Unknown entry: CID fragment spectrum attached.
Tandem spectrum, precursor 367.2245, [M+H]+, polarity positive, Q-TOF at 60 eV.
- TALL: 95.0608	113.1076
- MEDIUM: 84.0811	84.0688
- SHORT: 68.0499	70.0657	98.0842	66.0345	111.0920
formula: C20H26N6O
smiles: Cc1ccc(-c2noc(C(C)N3CCN(Cc4c[nH]nc4C)CC3)n2)cc1
